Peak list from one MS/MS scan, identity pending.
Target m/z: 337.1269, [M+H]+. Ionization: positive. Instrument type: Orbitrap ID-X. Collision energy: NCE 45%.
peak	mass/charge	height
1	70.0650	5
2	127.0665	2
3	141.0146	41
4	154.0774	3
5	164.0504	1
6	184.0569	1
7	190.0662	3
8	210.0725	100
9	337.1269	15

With [M+H]+ as the ion type, we get M = 337.1269 - 1.0073 = 336.1196.
Taking C16H15F3N4O from the 36 candidates at 5 ppm (-0.5 ppm error, RDBE 10).
So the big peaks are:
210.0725 C11H10F2NO+, loss of C5H6FN3
154.0774 C7H9FN3+, loss of C9H7F2NO
141.0146 C7H3F2O+, loss of C9H13FN4
70.0650 C4H8N+, loss of C12H8F3N3O
Which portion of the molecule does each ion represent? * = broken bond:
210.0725 *CCN(CC*)C(=O)c1c(F)cccc1F
141.0146 *C(=O)c1c(F)cccc1F
Taken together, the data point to Cc1ncnc(N2CCN(C(=O)c3c(F)cccc3F)CC2)c1F (C16H15F3N4O).
